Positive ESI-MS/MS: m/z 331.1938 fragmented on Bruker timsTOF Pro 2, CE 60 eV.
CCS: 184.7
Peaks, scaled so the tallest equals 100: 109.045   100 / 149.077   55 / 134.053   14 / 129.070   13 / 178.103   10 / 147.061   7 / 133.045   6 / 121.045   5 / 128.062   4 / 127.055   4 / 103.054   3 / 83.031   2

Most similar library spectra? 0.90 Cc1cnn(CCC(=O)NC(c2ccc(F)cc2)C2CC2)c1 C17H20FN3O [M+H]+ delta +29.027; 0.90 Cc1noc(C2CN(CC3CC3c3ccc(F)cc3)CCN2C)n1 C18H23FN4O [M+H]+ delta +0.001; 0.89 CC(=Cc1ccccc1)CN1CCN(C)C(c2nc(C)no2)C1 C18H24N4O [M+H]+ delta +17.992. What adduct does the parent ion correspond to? [M+H]+. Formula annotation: C18H23FN4O. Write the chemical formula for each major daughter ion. 178.103 C11H13FN+, 149.077 C10H10F+, 147.061 C10H8F+, 134.053 C9H7F+, 133.045 C9H6F+, 129.070 C10H9+, 121.045 C8H6F+, 109.045 C7H6F+. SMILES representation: Cc1nn(C)c(C)c1NC(=O)CN1CCC(c2cccc(F)c2)C1. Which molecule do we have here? 2-[3-(3-fluorophenyl)pyrrolidin-1-yl]-N-(1,3,5-trimethyl-1H-pyrazol-4-yl)acetamide.
